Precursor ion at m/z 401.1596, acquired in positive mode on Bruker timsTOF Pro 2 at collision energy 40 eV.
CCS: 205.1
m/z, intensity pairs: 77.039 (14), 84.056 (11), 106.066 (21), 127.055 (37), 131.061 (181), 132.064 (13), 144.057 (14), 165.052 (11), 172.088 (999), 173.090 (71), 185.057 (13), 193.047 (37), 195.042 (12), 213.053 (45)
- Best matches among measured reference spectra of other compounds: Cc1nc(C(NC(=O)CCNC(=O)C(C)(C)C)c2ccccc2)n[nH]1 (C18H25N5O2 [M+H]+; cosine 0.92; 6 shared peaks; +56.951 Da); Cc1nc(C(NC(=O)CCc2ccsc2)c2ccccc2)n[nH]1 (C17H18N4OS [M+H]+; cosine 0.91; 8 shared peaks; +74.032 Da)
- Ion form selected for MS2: [M+H]+
- MONOISOTOPIC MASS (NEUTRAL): 400.1511
- Possible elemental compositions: C21H19F3N4O (+3.1 ppm), C18H26ClFN4OS (+5.8 ppm), C17H28Cl2F2N2O2 (+6.8 ppm), C12H28N6O5S2 (-9.8 ppm), C17H28ClF3N2OS (-9.9 ppm); 137 CHNOPSFCl formulas within 10 ppm
- MolecularFormula: C21H19F3N4O
- Formula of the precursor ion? C21H20F3N4O+
- Name: N-[(5-methyl-1H-1,2,4-triazol-3-yl)(phenyl)methyl]-2-[4-(trifluoromethyl)phenyl]cyclopropane-1-carboxamide
- Can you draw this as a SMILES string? FC(F)(F)c1ccc(C2CC2C(=O)NC(c2ccccc2)c2n[nH]c(C)n2)cc1
